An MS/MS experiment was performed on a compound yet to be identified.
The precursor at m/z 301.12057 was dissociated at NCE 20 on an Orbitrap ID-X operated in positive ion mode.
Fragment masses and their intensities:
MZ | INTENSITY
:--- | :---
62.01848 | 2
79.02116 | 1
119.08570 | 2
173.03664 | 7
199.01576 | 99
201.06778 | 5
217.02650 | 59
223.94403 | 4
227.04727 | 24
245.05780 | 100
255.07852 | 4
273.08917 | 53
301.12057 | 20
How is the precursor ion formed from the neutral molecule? [M+H]+
Monoisotopic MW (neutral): 300.1127
Parent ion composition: C14H22O5P+
Give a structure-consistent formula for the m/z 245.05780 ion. C10H14O5P+
NEUTRAL_LOSSES: C2H4 (ethylene) to 273.08917, C2H6O (ethanol) to 255.07852
Determine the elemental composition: C14H21O5P
Note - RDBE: 5
Inferred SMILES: c1cc(C(=O)OCC)ccc1CP(=O)(OCC)OCC
